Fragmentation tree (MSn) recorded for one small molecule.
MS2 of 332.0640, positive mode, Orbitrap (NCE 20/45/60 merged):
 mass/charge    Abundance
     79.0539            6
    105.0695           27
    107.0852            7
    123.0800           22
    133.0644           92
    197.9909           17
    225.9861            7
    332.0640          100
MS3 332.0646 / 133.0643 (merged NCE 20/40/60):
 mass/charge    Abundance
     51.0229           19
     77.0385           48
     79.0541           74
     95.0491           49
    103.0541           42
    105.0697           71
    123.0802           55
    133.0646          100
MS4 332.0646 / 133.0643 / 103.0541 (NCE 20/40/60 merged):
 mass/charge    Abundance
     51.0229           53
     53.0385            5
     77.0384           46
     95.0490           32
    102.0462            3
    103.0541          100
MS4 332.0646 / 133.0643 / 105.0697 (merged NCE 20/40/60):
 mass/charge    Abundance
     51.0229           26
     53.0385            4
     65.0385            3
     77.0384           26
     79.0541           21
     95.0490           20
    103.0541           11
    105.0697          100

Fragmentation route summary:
C17H19BrNO+, minus C8H10BrN gives C9H9O+, minus CH2O gives C8H7+
C17H19BrNO+, minus C8H10BrN gives C9H9O+, minus CO gives C8H9+
Question: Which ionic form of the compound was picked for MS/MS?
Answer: [M+H]+
Question: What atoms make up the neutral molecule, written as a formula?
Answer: C17H18BrNO
Question: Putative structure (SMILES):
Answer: Cc1cc(C)cc(C(=O)Nc2c(C)cc(Br)cc2C)c1
